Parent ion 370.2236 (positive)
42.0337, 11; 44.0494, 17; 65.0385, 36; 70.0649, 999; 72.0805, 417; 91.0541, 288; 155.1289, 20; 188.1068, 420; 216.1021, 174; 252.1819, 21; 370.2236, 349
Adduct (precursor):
[M+H]+
Elemental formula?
C20H27N5O2
Identify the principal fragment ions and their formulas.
216.1021 C13H14NO2+; 188.1068 C12H14NO+; 91.0541 C7H7+; 72.0805 C4H10N+; 70.0649 C4H8N+
Which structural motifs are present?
amide, tertiary amine, benzene ring, pyrrolidine, pyrazole
Which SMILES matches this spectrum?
c1cc(NC(=O)C2CCCN2C(=O)Cc2ccccc2)nn1CCN(C)C
Instrument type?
Orbitrap ID-X, MSn scans merged into one pseudo-MS2
Which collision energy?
merged NCE 20/30/40/60
